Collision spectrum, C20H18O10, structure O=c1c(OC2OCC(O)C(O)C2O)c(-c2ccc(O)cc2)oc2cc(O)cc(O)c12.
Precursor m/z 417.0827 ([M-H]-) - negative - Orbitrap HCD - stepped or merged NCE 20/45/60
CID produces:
strong (>30%): 284.0311 [C15H8O6-] 255.0287 [C14H7O5-] 417.0801 [C20H17O10-] 227.0343
medium (5-30%): 285.0390 [C15H9O6-] 256.0367 [C14H8O5-]
weak (<5%): 229.0499 211.0395 257.0446 [C14H9O5-]
